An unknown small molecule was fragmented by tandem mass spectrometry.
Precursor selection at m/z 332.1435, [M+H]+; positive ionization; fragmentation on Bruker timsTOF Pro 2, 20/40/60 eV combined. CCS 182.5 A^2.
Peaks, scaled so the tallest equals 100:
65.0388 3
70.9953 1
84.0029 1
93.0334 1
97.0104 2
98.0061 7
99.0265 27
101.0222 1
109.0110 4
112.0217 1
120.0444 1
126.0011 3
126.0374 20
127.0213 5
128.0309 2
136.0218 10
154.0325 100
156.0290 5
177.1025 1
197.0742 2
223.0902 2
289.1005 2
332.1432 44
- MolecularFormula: C17H21N3O2S
- SMILES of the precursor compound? CC(C)c1ncsc1C(=O)N1CCN(c2ccccc2O)CC1
